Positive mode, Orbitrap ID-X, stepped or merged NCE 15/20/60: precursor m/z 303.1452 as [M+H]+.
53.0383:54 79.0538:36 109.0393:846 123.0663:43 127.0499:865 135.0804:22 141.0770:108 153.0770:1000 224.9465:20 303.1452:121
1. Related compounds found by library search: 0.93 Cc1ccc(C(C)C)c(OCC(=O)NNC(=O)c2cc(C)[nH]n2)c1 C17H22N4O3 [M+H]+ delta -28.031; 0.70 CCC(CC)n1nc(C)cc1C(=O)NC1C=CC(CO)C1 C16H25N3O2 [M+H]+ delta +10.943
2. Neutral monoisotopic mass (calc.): 302.1379
3. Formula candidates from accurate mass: C15H18N4O3 (+0.1 ppm), C14H26Cl2F2 (-0.1 ppm), C9H19N8O2P (+3.5 ppm); 16 CHNOPSFCl formulas within 5 ppm
4. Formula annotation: C15H18N4O3
5. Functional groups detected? amide, benzene ring, pyrazole
6. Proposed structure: CCc1ccc(OCC(=O)NNC(=O)c2cc(C)[nH]n2)cc1
